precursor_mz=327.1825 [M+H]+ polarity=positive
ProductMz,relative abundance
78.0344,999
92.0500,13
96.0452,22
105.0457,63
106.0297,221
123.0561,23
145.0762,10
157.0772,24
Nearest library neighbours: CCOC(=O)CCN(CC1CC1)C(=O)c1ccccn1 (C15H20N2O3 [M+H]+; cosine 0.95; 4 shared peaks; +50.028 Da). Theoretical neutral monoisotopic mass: 326.1743. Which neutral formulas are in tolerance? C11H22N10S (+0.8 ppm), C15H31FO2S2 (+0.8 ppm), C17H27ClN2O2 (-2.7 ppm), C18H22N4O2 (+2.9 ppm); 32 CHNOPSFCl formulas within 10 ppm. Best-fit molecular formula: C18H22N4O2. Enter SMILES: c1(C(=O)NCC(C)(CCC)NC(=O)c2ccccn2)ccccn1. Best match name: N-{2-methyl-1-[(pyridin-2-yl)formamido]pentan-2-yl}pyridine-2-carboxamide. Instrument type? Bruker timsTOF Pro 2. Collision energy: 60 eV. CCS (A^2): 180.8.
